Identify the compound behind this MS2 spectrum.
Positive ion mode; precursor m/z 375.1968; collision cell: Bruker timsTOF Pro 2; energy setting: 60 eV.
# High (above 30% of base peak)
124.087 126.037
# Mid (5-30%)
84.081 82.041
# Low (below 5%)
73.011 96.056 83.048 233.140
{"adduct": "[M+H]+", "precursor_ion": "C18H27N6OS+", "formula": "C18H26N6OS", "groups": "urea, piperidine, thiazole", "smiles": "Cc1cnc(C(C)NC(=O)N2CCCCC2c2nnc3n2CCCC3)s1"}
